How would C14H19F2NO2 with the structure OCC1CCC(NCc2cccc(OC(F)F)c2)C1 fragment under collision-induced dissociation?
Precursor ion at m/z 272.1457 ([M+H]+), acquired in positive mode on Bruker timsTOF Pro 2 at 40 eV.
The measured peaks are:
**MAJOR (30-100%)** 157.0464 [C8H7F2O+]
**MODERATE (5-30%)** 81.0704 [C6H9+]	107.0496 [C7H7O+]	109.0452 [C7H6F+]
**MINOR (0-5%)** 79.0547 [C6H7+]	83.0297
